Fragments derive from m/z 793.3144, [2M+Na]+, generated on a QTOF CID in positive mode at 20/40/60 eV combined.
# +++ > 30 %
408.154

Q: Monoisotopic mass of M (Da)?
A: 385.1638
Q: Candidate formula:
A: C20H23N3O5
